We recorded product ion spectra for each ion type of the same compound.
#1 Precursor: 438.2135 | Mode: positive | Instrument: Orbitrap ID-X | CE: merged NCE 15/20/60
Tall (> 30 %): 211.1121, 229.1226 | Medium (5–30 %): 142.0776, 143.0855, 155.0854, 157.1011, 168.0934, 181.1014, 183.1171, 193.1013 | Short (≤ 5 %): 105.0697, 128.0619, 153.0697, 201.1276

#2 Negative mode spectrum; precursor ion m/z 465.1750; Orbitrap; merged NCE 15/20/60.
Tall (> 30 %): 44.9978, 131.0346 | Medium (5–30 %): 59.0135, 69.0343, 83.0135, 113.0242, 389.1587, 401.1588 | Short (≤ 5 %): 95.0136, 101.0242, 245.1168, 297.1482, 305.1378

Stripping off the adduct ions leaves 420.1797 from 438.2135 as [M+NH4]+; 420.1768 from 465.1750 as [M+HCOO]-.
{"formula": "C22H28O8", "fragments": "from the [M+NH4]+ precursor, 229.1226 C15H17O2+, 211.1121 C15H15O+, 193.1013 C15H13+, 183.1171 C14H15+, 181.1014 C14H13+", "smiles": "C=C1C(=O)OC2C=C(C)C(OC(C)=O)CC=C(C)CC(OC(=O)C(=CCO)CO)C12"}
